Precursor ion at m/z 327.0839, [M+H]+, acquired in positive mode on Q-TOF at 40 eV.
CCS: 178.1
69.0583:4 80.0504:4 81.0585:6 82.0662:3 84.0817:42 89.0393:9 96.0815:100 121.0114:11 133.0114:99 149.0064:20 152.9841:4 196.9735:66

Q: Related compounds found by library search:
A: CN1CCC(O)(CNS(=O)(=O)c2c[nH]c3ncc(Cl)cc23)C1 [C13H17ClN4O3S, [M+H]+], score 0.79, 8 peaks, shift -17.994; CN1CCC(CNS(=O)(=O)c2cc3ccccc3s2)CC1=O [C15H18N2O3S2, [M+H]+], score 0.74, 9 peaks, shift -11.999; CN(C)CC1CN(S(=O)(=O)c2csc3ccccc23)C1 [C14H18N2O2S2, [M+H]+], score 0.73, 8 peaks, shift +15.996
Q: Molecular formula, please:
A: C14H18N2O3S2
Q: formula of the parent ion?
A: C14H19N2O3S2+
Q: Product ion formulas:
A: 196.9735 C8H5O2S2+; 133.0114 C8H5S+; 96.0815 C6H10N+; 84.0817 C5H10N+; 81.0585 C5H7N+
Q: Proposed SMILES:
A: CN1CCC(O)(CNS(=O)(=O)c2cc3ccccc3s2)C1
